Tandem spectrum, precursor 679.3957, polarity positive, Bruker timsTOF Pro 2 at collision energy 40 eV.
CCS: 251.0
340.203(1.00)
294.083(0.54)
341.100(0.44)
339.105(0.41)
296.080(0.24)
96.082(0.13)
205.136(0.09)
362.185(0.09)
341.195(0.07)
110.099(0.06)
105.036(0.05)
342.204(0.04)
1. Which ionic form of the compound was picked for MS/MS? [2M+H]+
2. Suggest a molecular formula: C20H25N3O2
3. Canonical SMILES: C1C(N(C)C(=O)c2ccccc2)CC2CCC1N2C(=O)CCCC#N
